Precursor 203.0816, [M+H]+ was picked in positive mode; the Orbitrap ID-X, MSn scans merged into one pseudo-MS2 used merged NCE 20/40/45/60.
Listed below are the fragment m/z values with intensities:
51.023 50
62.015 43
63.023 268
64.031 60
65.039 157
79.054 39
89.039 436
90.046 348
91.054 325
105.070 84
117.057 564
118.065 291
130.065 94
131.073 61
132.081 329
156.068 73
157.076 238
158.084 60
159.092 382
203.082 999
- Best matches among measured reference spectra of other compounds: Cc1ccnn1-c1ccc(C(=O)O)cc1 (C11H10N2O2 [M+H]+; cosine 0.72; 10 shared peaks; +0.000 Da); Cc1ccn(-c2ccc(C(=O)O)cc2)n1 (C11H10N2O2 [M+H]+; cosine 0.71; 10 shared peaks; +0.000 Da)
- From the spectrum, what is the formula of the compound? C11H10N2O2
- Mass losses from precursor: CO2 (carbon dioxide) to 159.092; CH2O2 (formic acid (or H2O + CO)) to 157.076
- How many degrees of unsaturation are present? 8
- Molecular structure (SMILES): Cc1cc(-n2ccnc2)ccc1C(=O)O
